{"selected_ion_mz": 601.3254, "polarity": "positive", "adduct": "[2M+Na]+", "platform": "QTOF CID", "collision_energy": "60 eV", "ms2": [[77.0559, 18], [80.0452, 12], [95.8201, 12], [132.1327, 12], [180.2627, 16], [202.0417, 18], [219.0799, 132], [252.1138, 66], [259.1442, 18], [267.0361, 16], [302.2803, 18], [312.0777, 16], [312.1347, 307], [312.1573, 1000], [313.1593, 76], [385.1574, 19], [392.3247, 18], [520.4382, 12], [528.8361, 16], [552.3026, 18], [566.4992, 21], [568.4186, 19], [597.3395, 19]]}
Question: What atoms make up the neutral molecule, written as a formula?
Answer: C17H23NO3
Question: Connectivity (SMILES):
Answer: CCOc1ccc(C(=O)NC(C2CC2)C2CC2)cc1OC
